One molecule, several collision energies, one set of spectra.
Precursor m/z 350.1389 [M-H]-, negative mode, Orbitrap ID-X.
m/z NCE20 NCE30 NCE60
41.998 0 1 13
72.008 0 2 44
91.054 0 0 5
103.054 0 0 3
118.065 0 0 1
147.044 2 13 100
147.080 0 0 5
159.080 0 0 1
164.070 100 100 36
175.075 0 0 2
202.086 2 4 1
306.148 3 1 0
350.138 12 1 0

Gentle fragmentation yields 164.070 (C9H10NO2-) as the main ion, while stronger fragmentation makes 147.044 (C9H7O2-) the main ion.
{"fragments": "164.070 C9H10NO2-; 147.044 C9H7O2-; 72.008 C2H2NO2-; 41.998 CNO-", "formula": "C21H21NO4", "smiles": "Cc1cc2occ(CC(=O)NC(Cc3ccccc3)C(=O)O)c2cc1C"}
